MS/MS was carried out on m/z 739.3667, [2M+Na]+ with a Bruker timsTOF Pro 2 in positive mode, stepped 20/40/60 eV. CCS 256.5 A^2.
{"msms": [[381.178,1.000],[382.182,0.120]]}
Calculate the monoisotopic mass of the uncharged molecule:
358.1893
From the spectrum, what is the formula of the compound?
C20H26N2O4
